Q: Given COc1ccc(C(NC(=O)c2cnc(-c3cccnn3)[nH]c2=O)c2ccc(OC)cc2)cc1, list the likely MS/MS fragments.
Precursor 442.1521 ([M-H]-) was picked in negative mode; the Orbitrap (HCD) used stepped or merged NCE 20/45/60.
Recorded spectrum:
65.0141 11
120.0451 7
144.0438 22
172.0388 27
173.0465 18
226.0867 9
320.0777 9
442.1501 100
